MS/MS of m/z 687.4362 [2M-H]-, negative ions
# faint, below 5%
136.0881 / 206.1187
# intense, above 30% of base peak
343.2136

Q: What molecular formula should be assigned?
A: C19H28N4O2
Q: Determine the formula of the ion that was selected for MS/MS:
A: C38H55N8O4-
Q: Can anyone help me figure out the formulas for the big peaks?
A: 343.2136 C19H27N4O2-
Q: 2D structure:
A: Cc1c(C2CC2)n[nH]c1NC(=O)C1CC(=O)N(C2CCCCCC2)C1
Q: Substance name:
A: 1-cycloheptyl-N-(3-cyclopropyl-4-methyl-1H-pyrazol-5-yl)-5-oxopyrrolidine-3-carboxamide
Q: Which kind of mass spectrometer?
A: Bruker timsTOF Pro 2
Q: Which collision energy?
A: 20/40/60 eV combined
Q: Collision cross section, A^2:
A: 270.1
